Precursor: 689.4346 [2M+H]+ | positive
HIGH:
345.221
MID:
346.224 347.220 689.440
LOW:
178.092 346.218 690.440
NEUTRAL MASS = 344.2134
FORMULA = C17H32N2O3S
SMILES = CCC1CCCC(CNC(=O)NC2CCCC(S(C)(=O)=O)C2)C1
INSTRUMENT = Bruker timsTOF Pro 2
COLLISION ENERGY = 20 eV
CCS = 271.2
